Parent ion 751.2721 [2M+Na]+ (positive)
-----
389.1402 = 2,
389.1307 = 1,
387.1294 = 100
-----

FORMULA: C19H19F3N2O2
PRECURSOR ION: C38H38F6N4NaO4+
INSTRUMENT: Bruker timsTOF Pro 2
COLLISION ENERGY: 40 eV
CCS: 264.9
